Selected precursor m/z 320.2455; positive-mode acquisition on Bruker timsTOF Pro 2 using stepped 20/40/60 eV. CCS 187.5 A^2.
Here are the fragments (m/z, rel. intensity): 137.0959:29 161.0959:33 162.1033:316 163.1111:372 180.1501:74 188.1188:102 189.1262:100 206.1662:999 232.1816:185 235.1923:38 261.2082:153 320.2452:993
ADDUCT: [M+H]+
FORMULA: C17H29N5O
GROUPS: amide, tertiary amine, piperazine, pyrimidine
SMILES: CNC(=O)CN1CCN(c2nc(C)c(CC(C)C)c(C)n2)CC1
